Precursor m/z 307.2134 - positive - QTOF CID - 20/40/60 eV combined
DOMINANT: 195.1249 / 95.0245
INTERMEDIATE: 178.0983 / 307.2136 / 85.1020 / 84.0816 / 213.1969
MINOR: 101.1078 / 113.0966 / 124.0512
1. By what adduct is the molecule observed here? [M+H]+
2. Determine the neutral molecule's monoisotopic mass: 306.2056
3. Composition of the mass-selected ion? C16H27N4O2+
4. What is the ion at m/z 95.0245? C4H3N2O+
5. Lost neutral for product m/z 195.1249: C7H12O
6. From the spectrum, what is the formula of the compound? C16H26N4O2
7. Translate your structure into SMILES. N1(C(=O)c2cn[nH]c2)CCC(NC(=O)C(C)C(C)(C)C)CC1
